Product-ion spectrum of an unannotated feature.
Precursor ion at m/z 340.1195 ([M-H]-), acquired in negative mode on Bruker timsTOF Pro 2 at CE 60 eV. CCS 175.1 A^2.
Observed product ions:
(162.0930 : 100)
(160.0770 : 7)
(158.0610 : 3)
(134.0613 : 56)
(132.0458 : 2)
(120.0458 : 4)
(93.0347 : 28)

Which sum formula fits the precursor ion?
C19H18NO5-
List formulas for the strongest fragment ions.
162.0930 C10H12NO-; 160.0770 C10H10NO-; 134.0613 C8H8NO-; 120.0458 C7H6NO-; 93.0347 C6H5O-
What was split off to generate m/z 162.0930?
C9H6O4
Provide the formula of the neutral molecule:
C19H19NO5
Calc. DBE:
11
What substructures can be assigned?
carboxylic acid, amide, phenol, benzene ring
Structure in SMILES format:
CC1CCN(C(=O)c2ccc(OCC(=O)O)cc2)c2c(O)cccc21
